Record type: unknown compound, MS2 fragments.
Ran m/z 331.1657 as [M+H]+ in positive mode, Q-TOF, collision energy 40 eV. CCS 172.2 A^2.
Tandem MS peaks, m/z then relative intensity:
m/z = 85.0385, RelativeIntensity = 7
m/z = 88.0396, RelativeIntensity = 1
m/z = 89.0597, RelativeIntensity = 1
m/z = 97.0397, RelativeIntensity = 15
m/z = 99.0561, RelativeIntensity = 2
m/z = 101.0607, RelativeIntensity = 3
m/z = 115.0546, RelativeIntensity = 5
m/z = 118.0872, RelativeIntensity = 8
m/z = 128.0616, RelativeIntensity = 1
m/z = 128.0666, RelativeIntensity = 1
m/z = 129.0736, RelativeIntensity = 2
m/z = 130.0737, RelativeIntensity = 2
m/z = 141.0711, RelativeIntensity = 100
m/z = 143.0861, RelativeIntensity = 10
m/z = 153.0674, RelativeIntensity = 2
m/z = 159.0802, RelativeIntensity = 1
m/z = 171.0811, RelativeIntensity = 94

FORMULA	C18H22N2O4
SMILES	COc1ccc2ccccc2c1CNC(=O)NCC1OCCCO1
